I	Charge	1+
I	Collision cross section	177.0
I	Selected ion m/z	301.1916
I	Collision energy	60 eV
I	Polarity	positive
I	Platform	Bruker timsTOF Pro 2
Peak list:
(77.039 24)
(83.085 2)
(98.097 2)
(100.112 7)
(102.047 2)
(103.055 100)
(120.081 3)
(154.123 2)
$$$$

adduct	[M+H-NH3]+
formula	C18H27N3O2
precursor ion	C18H25N2O2+
fragments	103.055 C8H7+; 100.112 C6H14N+; 77.039 C6H5+
smiles	CC1CCCN(C(=O)CCNC(=O)C(C)(N)c2ccccc2)C1
